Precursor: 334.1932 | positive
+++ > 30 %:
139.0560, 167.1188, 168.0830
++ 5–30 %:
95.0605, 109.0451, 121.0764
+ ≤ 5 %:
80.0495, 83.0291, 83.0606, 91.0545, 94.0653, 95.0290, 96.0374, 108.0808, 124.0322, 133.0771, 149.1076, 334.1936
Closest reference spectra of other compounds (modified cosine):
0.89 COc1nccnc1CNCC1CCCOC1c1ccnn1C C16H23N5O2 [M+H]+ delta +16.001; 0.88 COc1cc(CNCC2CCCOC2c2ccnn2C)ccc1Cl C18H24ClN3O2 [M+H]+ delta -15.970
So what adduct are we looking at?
[M+H]+
Chemical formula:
C18H24FN3O2
Key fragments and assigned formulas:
168.0830 C9H11FNO+, 139.0560 C8H8FO+, 121.0764 C7H9N2+, 109.0451 C7H6F+, 95.0605 C5H7N2+
Structure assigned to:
[(2-fluoro-5-methoxyphenyl)methyl]({[(2R,3S)-2-(1-methyl-1H-pyrazol-4-yl)oxan-3-yl]methyl})amine
Propose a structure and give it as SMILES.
COc1ccc(F)c(CNCC2CCCOC2c2cnn(C)c2)c1
Which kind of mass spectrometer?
Bruker timsTOF Pro 2
Collision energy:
stepped 20/40/60 eV
Collision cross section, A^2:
176.4
